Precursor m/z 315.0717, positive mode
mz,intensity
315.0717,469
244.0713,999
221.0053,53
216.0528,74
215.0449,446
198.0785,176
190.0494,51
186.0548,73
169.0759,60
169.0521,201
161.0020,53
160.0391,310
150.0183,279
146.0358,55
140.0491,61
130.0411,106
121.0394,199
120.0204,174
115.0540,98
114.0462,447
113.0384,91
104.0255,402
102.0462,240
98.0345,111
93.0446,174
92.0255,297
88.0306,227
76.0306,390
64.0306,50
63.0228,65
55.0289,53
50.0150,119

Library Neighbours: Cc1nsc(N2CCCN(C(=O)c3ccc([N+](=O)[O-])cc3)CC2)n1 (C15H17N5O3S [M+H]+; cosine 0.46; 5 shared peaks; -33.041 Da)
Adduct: [M+H]+
Neutral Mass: 314.0651
Candidate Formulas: C13H14O9 (+2.0 ppm), C14H10N4O5 (-2.2 ppm), C14H16ClFN2OS (-3.7 ppm); 33 CHNOPSFCl formulas within 5 ppm
Formula: C14H10N4O5
Fragments: 244.0713 C12H10N3O3+, 215.0449 C11H7N2O3+, 160.0391 C9H6NO2+, 114.0462 C9H6+, 76.0306 C6H4+
Smiles: O=C1CN(N=Cc2ccc(-c3ccc([N+](=O)[O-])cc3)o2)C(=O)N1
Name: dantrolene
Instrument: Orbitrap ID-X, MSn scans merged into one pseudo-MS2
Collision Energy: merged NCE 20/30/40/60
